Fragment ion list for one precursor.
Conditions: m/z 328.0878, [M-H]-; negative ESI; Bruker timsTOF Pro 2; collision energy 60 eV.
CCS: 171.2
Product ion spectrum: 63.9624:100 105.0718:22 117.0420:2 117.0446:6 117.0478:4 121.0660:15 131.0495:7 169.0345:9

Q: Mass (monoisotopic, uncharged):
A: 329.0946
Q: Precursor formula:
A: C15H14N5O2S-
Q: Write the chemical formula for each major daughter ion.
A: 169.0345 C8H9O2S-; 105.0718 C8H9-; 63.9624 O2S-
Q: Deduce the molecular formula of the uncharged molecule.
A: C15H15N5O2S
Q: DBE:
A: 11
Q: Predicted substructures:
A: aniline nitrogen; sulfonamide; benzene ring
Q: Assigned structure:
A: Cc1ccc(C)c(S(=O)(=O)Nc2ccccc2-n2cnnn2)c1
Q: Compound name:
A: 2,5-dimethyl-N-[2-(1H-1,2,3,4-tetrazol-1-yl)phenyl]benzene-1-sulfonamide
